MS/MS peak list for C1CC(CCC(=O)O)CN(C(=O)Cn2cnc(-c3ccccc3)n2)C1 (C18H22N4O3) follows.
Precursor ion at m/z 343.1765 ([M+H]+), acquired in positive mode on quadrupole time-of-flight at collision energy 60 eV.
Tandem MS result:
masses: [77.039,79.055,80.050,81.071,85.065,93.070,94.066,95.086,96.081,104.050,110.097,131.061,138.092,140.108,156.102,170.119]
heights: [10,11,6,22,6,7,32,8,100,35,27,6,10,13,6,17]
assignment: ["C6H5+","C6H7+","C5H6N+","C6H9+","C5H9O+","C7H9+","C6H8N+","C7H11+","C6H10N+","C7H6N+","C7H12N+",null,"C8H12NO+","C8H14NO+","C8H14NO2+","C9H16NO2+"]
